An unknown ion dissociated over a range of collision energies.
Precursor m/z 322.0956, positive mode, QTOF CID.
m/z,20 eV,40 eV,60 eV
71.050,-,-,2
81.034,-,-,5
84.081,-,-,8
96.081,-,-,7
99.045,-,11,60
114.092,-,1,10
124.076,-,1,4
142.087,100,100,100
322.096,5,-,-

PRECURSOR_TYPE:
[M+H]+
Q: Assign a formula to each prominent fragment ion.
142.087 C7H12NO2+, 99.045 C5H7O2+
Molecular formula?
C15H16ClN3O3
SMILES:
C1(C(=O)O)CCCN(Cc2nc(-c3ccc(Cl)cc3)no2)C1
